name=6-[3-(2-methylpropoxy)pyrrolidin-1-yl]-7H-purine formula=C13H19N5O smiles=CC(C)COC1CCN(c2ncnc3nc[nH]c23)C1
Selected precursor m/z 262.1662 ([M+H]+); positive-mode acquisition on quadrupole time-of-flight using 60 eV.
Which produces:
strong (>30%): 119.0360 [C5H3N4+] 148.0625 [C6H6N5+]
medium (5-30%): 92.0253 94.0407 117.0454 121.0516 [C5H5N4+] 172.0631 [C8H6N5+] 173.0703
